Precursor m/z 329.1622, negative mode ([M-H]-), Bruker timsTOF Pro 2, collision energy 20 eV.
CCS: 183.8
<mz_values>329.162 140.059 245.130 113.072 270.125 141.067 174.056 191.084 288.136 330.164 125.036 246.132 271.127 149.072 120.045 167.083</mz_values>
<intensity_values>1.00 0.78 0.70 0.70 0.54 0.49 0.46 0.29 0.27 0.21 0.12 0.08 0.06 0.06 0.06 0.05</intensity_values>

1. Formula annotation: C17H22N4O3
2. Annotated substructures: amide; benzene ring
3. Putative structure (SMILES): CC(NC(=O)c1ccccc1)C(=O)NC(c1nc(C)no1)C(C)C
4. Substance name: N-[2-methyl-1-(3-methyl-1,2,4-oxadiazol-5-yl)propyl]-2-(phenylformamido)propanamide
